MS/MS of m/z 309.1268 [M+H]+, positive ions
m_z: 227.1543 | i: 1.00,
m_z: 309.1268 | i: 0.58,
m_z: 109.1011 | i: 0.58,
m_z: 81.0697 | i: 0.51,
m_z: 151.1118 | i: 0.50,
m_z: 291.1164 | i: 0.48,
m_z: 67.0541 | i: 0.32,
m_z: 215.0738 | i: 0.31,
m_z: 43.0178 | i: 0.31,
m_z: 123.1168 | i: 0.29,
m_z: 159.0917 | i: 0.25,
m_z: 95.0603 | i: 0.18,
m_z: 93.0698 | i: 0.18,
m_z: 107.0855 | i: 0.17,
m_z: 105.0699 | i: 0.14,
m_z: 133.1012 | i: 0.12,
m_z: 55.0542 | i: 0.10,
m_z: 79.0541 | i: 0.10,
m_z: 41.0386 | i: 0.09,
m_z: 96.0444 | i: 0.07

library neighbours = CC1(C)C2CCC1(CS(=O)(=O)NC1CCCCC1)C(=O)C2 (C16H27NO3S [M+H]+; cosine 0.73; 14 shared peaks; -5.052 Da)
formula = C15H20N2O3S
neutral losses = H2O (water) to 291.1164
smiles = CC1(C)C2CCC1(CS(=O)(=O)Nc1ccccn1)C(=O)C2
instrument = Orbitrap ID-X, MSn scans merged into one pseudo-MS2
collision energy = NCE 20/30/40/60 merged
